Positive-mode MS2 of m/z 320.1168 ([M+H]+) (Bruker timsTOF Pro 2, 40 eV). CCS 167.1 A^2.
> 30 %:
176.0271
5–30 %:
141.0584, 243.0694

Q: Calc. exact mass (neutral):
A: 319.1088
Q: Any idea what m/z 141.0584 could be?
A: C10H7N+
Q: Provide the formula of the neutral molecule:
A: C16H18ClN3O2
Q: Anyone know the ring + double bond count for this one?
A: 9
Q: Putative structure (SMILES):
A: COC1CC(C(N)=O)N(Cc2cc(Cl)cc3cccnc23)C1
